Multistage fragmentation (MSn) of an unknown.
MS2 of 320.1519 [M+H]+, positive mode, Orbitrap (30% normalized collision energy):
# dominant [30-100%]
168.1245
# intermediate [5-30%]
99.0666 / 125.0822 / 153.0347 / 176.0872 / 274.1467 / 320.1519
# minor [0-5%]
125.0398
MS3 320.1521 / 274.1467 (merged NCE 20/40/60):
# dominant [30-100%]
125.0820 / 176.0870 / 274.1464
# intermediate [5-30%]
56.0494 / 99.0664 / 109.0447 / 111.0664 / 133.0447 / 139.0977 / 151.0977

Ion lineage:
C15H19FN5O2+, minus CH2O2 gives C14H17FN5+
formula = C15H18FN5O2
name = 2-(4-fluorophenyl)-2-[4-(4-methyl-4H-1,2,4-triazol-3-yl)piperazin-1-yl]acetic acid
smiles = Cn1cnnc1N1CCN(C(C(=O)O)c2ccc(F)cc2)CC1
